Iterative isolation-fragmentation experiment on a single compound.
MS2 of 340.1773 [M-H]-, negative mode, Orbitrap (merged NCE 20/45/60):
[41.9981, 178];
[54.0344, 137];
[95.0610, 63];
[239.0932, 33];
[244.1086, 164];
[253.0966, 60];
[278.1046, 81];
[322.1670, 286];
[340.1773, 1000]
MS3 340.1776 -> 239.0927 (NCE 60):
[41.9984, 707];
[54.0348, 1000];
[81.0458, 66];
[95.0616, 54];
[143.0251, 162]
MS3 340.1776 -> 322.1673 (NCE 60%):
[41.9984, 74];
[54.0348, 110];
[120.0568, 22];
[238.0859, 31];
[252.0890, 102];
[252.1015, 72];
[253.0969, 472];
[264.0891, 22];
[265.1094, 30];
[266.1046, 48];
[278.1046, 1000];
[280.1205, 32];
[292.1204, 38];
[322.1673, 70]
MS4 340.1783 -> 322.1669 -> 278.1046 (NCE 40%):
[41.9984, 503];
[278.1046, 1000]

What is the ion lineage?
C18H22N5O2- -(C5H11NO)-> C13H11N4O-
C18H22N5O2- -(H2O)-> C18H20N5O- -(C3H8)-> C15H12N5O-
Neutral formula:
C18H23N5O2
What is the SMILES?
Cc1cc(C(=O)Nc2ccc(C(N)=O)c(N3CCCCC3)c2)n(C)n1
